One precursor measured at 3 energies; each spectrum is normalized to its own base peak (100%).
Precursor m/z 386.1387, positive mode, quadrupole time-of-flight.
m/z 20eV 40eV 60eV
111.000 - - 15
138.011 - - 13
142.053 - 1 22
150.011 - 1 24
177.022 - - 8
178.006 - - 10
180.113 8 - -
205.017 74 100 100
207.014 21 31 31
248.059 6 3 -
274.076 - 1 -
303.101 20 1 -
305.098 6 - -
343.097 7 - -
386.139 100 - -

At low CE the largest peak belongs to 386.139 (C19H21ClN5O2+); by high CE, 205.017 (C10H6ClN2O+) is largest.
{"adduct": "[M+H]+", "formula": "C19H20ClN5O2", "smiles": "Cc1cc(CN2CCN(C(=O)c3cnn(-c4cccc(Cl)c4)c3)CC2)no1"}
